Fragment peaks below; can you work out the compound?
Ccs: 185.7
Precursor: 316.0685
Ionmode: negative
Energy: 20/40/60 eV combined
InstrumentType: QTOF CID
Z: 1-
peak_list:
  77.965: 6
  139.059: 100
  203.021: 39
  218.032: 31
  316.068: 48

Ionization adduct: [M-H]-. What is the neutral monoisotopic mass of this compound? 317.0756. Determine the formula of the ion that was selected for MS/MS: C13H18NO4S2-. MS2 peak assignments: 218.032 C8H12NO2S2-, 203.021 C8H11O2S2-, 139.059 C8H11S-. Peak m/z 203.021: C8H11O2S2-. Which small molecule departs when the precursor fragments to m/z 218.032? C5H6O2. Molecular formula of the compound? C13H19NO4S2. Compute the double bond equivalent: 5. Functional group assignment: carboxylic acid; sulfonamide; thiophene. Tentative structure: C=CCC(NS(=O)(=O)c1ccc(C(C)(C)C)s1)C(=O)O.
